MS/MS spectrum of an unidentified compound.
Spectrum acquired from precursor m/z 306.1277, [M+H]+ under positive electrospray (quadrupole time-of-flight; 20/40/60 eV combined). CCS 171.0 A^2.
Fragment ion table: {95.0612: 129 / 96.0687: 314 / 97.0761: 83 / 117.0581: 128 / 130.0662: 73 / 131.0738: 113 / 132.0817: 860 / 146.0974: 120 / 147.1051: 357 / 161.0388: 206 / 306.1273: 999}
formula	C15H19N3O2S
smiles	Cc1c(S(=O)(=O)N2c3ccccc3CC2(C)C)cnn1C
